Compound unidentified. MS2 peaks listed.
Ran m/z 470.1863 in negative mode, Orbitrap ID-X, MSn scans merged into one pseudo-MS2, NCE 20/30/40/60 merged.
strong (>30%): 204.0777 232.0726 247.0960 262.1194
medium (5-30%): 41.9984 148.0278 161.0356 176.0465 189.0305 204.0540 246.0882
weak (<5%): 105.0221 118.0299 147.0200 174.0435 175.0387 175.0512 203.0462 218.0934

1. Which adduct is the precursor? [M-H]-
2. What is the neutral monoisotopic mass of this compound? 471.1940
3. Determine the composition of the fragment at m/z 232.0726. C11H10N3O3-
4. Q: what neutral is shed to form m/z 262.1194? C10H12N2OS
5. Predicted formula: C23H29N5O4S
6. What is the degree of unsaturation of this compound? 12
7. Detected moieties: methoxy; tertiary amine; urea; benzene ring; thiophene; pyrimidine
8. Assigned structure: CCN(Cc1nc2cc(OC)c(OC)cc2c(=O)[nH]1)C(=O)NCCN1CCc2sccc2C1
